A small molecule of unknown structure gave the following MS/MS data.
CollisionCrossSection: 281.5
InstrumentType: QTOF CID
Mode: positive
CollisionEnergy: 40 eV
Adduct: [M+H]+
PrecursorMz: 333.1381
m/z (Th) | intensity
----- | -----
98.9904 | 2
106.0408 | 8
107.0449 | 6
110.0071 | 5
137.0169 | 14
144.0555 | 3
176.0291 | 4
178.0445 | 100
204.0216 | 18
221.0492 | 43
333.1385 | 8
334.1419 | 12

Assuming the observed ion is [M+H]+, M is 333.1381 - 1.0073 = 332.1308 Da.
Within 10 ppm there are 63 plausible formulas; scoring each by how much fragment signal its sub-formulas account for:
C16H20N4O2S +0.4 ppm, 92%
C13H18F2N4O4 +3.6 ppm, 89%
C9H17FN10OS +5.0 ppm, 92%
Both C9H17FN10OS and C16H20N4O2S rationalize the MS/MS pattern to the same extent, and the correct formula is C16H20N4O2S (+0.4 ppm, RDBE 9).
Working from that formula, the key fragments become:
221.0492 C9H9N4OS+, loss of C7H12O
204.0216 C9H6N3OS+, loss of C7H15NO
178.0445 C8H8N3S+, loss of C8H13NO2
176.0291 C8H6N3S+, loss of C8H15NO2
137.0169 C6H5N2S+, loss of C10H16N2O2
110.0071 C5H4NS+, loss of C11H17N3O2
Cleaved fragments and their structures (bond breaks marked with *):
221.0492 *NC(=O)c1sc(-c2ncccn2)nc1C
204.0216 *C(=O)c1sc(-c2ncccn2)nc1C
178.0445 *c1sc(-c2ncccn2)nc1C
176.0291 *c1sc(-c2ncccn2)nc1C
Formula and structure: C16H20N4O2S; Cc1nc(-c2ncccn2)sc1C(=O)NC1CCC(CO)CC1
